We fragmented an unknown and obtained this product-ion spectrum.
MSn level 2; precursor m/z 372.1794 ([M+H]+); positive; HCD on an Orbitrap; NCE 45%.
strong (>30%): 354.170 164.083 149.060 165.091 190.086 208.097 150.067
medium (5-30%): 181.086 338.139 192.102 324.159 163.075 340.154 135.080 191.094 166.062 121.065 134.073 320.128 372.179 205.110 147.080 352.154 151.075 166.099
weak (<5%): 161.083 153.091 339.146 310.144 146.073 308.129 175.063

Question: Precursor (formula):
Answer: C21H26NO5+
Question: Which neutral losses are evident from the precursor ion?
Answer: H2O (water) to 354.170
Question: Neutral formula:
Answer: C21H25NO5
Question: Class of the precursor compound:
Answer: Alkaloids and derivatives > Protoberberine alkaloids and derivatives
Question: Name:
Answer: Corynoxidine
Question: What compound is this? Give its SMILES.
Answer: c1(OC)cc2c(cc1OC)C1Cc3ccc(OC)c(OC)c3C[N+]1([O-])CC2
Question: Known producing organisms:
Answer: Stephania rotunda, Stephania glabra and others
